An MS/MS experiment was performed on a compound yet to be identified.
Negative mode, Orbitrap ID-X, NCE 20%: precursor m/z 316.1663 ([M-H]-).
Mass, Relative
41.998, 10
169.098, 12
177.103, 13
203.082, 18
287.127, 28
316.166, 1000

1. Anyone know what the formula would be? C17H23N3O3
2. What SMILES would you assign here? CCC1(CC)NC(=O)N(CC(=O)Nc2cc(C)cc(C)c2)C1=O
